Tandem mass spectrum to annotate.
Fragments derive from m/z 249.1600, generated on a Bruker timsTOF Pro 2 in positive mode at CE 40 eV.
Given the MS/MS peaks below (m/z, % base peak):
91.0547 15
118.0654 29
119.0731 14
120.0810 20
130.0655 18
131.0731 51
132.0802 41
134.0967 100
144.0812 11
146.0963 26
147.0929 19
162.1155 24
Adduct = [M+H]+
Formula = C14H20N2O2
Smiles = CCC(C(=O)O)N1CCN(C)c2ccccc2C1
